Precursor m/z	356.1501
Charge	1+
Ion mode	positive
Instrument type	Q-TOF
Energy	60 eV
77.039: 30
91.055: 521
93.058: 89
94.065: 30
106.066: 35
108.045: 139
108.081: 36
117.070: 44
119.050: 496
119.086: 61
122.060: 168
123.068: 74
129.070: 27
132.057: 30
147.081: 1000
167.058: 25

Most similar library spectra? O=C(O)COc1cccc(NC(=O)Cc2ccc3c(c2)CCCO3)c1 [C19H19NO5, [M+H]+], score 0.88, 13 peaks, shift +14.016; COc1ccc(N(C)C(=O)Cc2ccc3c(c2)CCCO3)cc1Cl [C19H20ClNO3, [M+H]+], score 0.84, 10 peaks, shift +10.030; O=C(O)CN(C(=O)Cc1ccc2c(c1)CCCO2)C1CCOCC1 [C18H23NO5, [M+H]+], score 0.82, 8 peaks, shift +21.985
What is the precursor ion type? [M+H]+
Exact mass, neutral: 355.1420
Assigned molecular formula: C20H21NO5
Major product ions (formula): 147.081 C10H11O+; 123.068 C7H9NO+; 122.060 C7H8NO+; 119.086 C9H11+; 119.050 C8H7O+; 117.070 C9H9+; 93.058 C6H7N+; 91.055 C7H7+
Report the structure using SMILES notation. CN(C(=O)Cc1ccc2c(c1)CCCO2)c1ccc(OCC(=O)O)cc1
